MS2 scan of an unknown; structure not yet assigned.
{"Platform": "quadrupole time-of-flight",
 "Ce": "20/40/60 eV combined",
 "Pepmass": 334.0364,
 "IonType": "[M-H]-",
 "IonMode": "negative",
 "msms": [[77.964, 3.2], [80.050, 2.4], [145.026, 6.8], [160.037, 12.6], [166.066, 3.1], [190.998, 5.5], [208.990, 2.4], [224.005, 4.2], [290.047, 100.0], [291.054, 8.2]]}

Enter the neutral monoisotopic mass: 335.0439. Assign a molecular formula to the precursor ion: C13H11F3NO4S-. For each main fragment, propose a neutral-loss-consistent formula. 290.047 C12H11F3NO2S-, 145.026 C7H4F3-, 77.964 NO2S-. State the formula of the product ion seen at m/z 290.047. C12H11F3NO2S-. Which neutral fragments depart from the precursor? CO2 (carbon dioxide) to 290.047. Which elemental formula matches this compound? C13H12F3NO4S. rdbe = 7. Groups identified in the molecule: carboxylic acid, sulfonamide, benzene ring, trifluoromethyl. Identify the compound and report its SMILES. O=C(O)c1ccc(C(F)(F)F)cc1S(=O)(=O)NC1C=CCC1. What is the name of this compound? 2-[(cyclopent-2-en-1-yl)sulfamoyl]-4-(trifluoromethyl)benzoic acid.
